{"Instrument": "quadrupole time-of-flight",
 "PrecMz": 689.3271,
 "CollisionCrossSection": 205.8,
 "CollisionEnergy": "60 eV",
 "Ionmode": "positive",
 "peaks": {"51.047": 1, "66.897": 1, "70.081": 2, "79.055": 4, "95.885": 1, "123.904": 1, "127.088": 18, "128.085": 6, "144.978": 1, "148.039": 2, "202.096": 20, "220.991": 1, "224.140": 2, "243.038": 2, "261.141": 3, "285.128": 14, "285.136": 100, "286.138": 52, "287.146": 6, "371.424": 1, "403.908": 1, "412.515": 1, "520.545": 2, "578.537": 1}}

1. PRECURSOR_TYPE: [2M+H]+
2. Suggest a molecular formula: C16H20N6O3
3. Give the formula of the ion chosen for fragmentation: C32H41N12O6+
4. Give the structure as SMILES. COCCN1CCN(C(=O)Cc2ccc(-n3cnnn3)cc2)CC1=O
